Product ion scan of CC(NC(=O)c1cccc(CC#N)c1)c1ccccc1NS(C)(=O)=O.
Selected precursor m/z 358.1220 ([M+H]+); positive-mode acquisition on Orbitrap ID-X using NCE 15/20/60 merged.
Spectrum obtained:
abundant, 30-100%: m/z 119.0727,198.0582
less abundant, 5-30%: m/z 118.0649
low abundance, 0-5%: m/z 161.0708,91.0540,144.0442
